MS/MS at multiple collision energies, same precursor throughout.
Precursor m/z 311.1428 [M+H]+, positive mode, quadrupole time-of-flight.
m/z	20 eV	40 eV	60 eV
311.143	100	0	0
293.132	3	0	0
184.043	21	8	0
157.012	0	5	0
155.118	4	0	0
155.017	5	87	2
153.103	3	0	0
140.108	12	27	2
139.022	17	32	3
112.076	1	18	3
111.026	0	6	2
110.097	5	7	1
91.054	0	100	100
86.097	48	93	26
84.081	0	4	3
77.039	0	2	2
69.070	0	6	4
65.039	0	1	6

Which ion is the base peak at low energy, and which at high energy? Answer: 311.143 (C15H23N2O3S+) and 91.054 (C7H7+), respectively.
Fragments: 184.043 C8H10NO2S+, 155.017 C7H7O2S+, 140.108 C8H14NO+, 139.022 C7H7OS+, 112.076 C6H10NO+, 91.054 C7H7+, 86.097 C5H12N+
Formula: C15H22N2O3S
Smiles: Cc1ccc(S(=O)(=O)NCCC(=O)N2CCCCC2)cc1
